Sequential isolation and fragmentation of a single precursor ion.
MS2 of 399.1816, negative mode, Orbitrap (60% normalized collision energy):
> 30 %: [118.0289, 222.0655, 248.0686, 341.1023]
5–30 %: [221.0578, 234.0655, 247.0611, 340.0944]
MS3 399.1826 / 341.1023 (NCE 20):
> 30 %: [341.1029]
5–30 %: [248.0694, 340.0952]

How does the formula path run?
C24H23N4O2-, minus C4H10 gives C20H13N4O2-
- Which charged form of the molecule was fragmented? [M-H]-
- MolecularFormula: C24H24N4O2
- Annotation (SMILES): CCOc1ccc(Nc2nc3ccccc3nc2Nc2ccc(OCC)cc2)cc1
